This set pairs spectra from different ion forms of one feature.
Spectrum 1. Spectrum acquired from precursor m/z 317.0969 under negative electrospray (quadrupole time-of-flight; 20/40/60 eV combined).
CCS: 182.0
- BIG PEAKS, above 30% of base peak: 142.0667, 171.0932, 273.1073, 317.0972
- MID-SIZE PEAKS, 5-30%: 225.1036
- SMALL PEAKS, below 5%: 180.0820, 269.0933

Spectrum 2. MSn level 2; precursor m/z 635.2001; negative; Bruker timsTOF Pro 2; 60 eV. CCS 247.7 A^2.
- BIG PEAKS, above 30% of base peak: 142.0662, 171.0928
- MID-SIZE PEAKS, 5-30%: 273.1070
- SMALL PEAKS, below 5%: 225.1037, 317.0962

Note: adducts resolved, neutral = 318.1042 from 317.0969 as [M-H]-, 318.1037 from 635.2001 as [2M-H]-.
formula: C16H18N2O3S
fragments: from the [2M-H]- precursor, 317.0962 C16H17N2O3S-; 273.1070 C15H17N2OS-; 225.1037 C14H13N2O-; 171.0928 C11H11N2-; 142.0662 C10H8N-
smiles: C(=O)(O)C(CCSC)NC(=O)c1cc(C)nc2ccccc12
